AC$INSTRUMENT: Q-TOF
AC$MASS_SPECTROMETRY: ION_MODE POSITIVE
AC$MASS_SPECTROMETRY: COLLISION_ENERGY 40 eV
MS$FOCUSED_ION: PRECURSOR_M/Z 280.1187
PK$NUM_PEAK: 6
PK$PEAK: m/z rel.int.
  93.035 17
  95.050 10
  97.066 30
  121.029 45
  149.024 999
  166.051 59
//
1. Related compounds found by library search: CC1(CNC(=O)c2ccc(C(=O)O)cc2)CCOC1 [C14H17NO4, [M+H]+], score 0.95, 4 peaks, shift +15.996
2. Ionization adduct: [M+H]+
3. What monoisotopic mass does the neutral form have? 279.1107
4. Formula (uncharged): C14H17NO5
5. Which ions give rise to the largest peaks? 166.051 C8H8NO3+, 149.024 C8H5O3+, 121.029 C7H5O2+
6. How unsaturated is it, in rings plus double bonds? 7
7. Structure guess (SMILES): CCC(C)(CC(=O)O)NC(=O)c1cccc2c1OCO2
